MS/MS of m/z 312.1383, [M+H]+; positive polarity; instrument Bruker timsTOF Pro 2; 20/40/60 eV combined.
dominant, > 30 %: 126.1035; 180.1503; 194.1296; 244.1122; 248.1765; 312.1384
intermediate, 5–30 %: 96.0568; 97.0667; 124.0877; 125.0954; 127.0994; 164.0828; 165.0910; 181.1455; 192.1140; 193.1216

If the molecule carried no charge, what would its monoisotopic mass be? 311.1304
Which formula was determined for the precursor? C14H22N3O3S+
What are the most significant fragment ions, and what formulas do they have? 244.1122 C10H18N3O2S+; 194.1296 C10H16N3O+; 126.1035 C6H12N3+
Label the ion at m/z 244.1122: C10H18N3O2S+
What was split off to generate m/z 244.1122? C4H4O
Which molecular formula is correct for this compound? C14H21N3O3S
Please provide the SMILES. C=CCCS(=O)(=O)N1CCCC(c2noc(C3CC3)n2)C1
